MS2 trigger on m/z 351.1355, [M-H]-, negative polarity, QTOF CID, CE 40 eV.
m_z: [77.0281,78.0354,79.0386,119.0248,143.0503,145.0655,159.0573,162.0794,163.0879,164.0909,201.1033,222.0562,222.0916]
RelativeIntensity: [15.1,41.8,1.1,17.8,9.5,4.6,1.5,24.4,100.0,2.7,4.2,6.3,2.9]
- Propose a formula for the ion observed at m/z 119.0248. C6H3N2O-
- Identify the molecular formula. C20H20N2O4
- SMILES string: CCCN(C(=O)c1cc(C(=O)O)ccn1)C(C)c1cc2ccccc2o1
